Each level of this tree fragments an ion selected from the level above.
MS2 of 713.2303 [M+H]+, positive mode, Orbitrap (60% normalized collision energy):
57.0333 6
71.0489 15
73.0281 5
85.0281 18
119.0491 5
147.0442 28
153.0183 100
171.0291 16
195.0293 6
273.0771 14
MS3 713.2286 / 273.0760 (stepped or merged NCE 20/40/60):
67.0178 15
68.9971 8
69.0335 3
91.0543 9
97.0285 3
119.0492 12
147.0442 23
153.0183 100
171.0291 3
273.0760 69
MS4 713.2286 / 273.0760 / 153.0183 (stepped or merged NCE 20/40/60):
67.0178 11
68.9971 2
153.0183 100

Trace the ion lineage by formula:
C32H41O18+, minus C17H28O13 gives C15H13O5+, minus C8H8O gives C7H5O4+
Q: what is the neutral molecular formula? C32H40O18. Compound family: Phenylpropanoids and polyketides > Flavonoids > Flavonoid glycosides. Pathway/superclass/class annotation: Shikimates and Phenylpropanoids > Flavonoids > Flavanones. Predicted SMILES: CC1OC(OC2C(Oc3cc(O)c4c(c3)OC(c3ccc(O)cc3)CC4=O)OC(COC3OCC(O)C(O)C3O)C(O)C2O)C(O)C(O)C1O. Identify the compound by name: Theaflavanoside II.
